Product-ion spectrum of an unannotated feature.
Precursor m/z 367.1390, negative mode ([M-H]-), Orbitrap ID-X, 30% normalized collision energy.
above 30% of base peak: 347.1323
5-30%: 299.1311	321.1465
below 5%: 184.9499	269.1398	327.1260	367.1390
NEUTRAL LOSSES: FH (hydrogen fluoride) to 347.1323
FORMULA: C17H19F3N4O2
GROUPS: amide, tertiary amine, benzene ring, imidazole, trifluoromethyl
SMILES: CN1CC=C(CNC(=O)c2ccc3c(c2)[nH]c(=O)n3CC(F)(F)F)CC1
